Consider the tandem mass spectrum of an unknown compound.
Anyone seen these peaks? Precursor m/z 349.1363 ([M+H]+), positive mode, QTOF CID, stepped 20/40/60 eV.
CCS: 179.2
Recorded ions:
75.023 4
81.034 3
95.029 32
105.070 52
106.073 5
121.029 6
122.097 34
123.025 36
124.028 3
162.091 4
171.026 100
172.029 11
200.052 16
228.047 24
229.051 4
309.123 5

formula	C18H18F2N2O3
smiles	O=C(CNC(=O)c1ccccc1OC(F)F)NCCc1ccccc1
